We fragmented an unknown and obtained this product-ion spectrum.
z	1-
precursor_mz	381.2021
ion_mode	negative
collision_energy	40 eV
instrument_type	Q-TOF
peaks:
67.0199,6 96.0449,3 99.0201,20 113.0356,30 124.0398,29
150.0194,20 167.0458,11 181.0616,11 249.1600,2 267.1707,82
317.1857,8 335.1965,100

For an [M+HCOO]- ion, the uncharged species has mass 381.2021 - 44.9982 = 336.2039 Da.
Of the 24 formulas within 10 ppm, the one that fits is C18H28N2O4 (-3.0 ppm, RDBE 6).
Main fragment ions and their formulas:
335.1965 C18H27N2O4-, loss of formic acid from the adduct (CH2O2)
267.1707 C14H23N2O3-, loss of C5H6O3
181.0616 C8H9N2O3-, loss of C11H20O3
150.0194 C7H4NO3-, loss of C12H25NO3
124.0398 C6H6NO2-, loss of C13H23NO4
113.0356 C4H5N2O2-, loss of C15H24O4
99.0201 C3H3N2O2-, loss of C16H26O4
What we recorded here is N-[(4-tert-butyl-1-hydroxycyclohexyl)methyl]-2-[(furan-3-yl)formamido]acetamide, with formula C18H28N2O4 and SMILES CC(C)(C)C1CCC(O)(CNC(=O)CNC(=O)c2ccoc2)CC1.
Alternative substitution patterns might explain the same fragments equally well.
